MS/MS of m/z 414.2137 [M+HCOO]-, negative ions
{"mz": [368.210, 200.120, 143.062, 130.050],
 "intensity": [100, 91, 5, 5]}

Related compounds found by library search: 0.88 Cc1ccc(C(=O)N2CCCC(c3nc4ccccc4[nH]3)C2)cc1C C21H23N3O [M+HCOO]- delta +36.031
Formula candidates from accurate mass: C20H27N5O2 (-2.6 ppm), C13H32FN7S2 (+2.8 ppm), C13H32N5O5P (+3.8 ppm), C12H28FN7O5 (+5.2 ppm); 32 CHNOPSFCl formulas within 10 ppm
Neutral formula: C20H27N5O2
Write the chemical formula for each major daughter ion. 368.210 C20H26N5O2-; 200.120 C12H14N3-; 143.062 C9H7N2-
Parent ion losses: CH2O2 (formic acid from the adduct) to 368.210
What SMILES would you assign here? O=C(CNC(=O)N1CCN(c2cccc3[nH]ccc23)CC1)N1CCCCC1
Which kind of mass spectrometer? Bruker timsTOF Pro 2
CE: 20/40/60 eV combined
Collision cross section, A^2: 211.5
